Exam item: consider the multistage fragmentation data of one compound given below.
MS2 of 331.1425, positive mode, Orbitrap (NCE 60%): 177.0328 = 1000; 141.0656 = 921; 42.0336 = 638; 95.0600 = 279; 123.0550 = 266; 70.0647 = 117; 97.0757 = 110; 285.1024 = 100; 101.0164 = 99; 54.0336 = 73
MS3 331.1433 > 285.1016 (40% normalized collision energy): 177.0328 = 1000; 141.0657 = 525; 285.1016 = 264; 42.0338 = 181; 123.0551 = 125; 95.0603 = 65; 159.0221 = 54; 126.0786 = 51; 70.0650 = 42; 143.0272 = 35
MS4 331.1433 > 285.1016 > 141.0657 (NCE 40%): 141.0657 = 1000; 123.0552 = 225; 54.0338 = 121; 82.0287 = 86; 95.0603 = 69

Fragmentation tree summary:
C13H23N4O4S+ -(C2H6O)-> C11H17N4O3S+ -(C5H8N2OS)-> C6H9N2O2+
adduct: [M+H]+
formula: C13H22N4O4S
smiles: O=S(=O)(c1cn(C)c(C)n1)N1CCCN(C(=O)OCC)CC1
